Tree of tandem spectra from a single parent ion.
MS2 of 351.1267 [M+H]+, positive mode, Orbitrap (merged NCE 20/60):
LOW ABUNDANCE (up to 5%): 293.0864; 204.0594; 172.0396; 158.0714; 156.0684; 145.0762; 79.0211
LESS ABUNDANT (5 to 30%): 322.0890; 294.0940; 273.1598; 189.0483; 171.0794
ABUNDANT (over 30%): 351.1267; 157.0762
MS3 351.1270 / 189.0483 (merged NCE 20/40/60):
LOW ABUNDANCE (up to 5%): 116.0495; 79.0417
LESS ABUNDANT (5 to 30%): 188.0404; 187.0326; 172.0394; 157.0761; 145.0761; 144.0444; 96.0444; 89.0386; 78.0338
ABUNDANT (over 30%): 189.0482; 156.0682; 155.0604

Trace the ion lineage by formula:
C19H19N4OS+, minus C9H10N2O gives C10H9N2S+
State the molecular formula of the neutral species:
C19H18N4OS
State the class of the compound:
Imidazopyridines
2D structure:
CCOc1ccc(Nc2nc(-c3c(C)nc4ccccn34)cs2)cc1
